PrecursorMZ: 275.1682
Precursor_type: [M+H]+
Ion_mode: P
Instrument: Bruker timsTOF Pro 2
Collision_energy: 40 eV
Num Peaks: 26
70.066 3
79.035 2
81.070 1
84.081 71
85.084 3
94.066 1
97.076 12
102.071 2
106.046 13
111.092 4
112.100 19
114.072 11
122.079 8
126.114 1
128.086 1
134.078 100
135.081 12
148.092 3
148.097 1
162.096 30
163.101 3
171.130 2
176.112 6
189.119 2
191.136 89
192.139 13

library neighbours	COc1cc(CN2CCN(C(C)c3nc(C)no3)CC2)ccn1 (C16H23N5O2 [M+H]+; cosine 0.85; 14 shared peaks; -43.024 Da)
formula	C12H20F2N4O
precursor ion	C12H21F2N4O+
fragments	191.136 C9H17F2N2+, 162.096 C7H12F2N2+, 134.078 C6H10F2N+, 114.072 C6H9FN+, 112.100 C6H12N2+, 106.046 C4H6F2N+, 97.076 C5H9N2+, 84.081 C5H10N+
groups	tertiary amine; piperazine
smiles	Cc1noc(C(C)N2CCN(CC(C)(F)F)CC2)n1
